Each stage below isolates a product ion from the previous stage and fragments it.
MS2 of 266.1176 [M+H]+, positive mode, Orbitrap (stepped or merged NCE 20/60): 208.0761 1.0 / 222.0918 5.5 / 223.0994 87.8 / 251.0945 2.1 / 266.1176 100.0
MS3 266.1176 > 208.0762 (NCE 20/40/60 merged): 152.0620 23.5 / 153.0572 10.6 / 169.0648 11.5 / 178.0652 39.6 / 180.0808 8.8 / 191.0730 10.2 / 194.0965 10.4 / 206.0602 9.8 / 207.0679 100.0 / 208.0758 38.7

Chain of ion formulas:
C17H16NO2+ -(C3H6O)-> C14H10NO+
FORMULA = C17H15NO2
CLASS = Quinolines and derivatives / Phenylquinolines
SMILES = c1cnc2cc(OC)ccc2c1-c1ccc(O)c(C)c1
